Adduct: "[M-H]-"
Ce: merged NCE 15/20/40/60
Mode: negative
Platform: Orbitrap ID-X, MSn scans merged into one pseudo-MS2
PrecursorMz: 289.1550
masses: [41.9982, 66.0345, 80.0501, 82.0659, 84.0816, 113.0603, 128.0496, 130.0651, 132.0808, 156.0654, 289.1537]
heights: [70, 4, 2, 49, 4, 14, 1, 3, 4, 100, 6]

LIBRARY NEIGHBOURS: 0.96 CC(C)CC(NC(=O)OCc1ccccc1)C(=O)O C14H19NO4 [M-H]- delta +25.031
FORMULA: C16H22N2O3
FRAGMENTS: 156.0654 C7H10NO3-; 132.0808 C9H10N-; 113.0603 C6H9O2-; 82.0659 C5H8N-; 41.9982 CNO-
GROUPS: carboxylic acid, urea, benzene ring
SMILES: CCC(C)C(NC(=O)N1CCCc2ccccc21)C(=O)O
